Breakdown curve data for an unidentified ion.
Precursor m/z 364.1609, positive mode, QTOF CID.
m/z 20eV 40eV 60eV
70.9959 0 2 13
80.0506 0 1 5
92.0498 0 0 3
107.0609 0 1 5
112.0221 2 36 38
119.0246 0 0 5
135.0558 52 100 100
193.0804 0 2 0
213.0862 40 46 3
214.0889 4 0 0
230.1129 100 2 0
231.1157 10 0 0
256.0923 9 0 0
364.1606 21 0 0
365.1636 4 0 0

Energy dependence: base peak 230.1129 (C10H17FN3S+) at low CE -> 135.0558 (C7H7N2O+) at high CE.
adduct: [M+H]+
fragments: 230.1129 C10H17FN3S+, 213.0862 C10H14FN2S+, 135.0558 C7H7N2O+, 112.0221 C5H6NS+
formula: C17H22FN5OS
smiles: Cc1cncc(NC(=O)NCC2CC(F)CN2Cc2csc(C)n2)c1
name: 3-{[(2S,4S)-4-fluoro-1-[(2-methyl-1,3-thiazol-4-yl)methyl]pyrrolidin-2-yl]methyl}-1-(5-methylpyridin-3-yl)urea
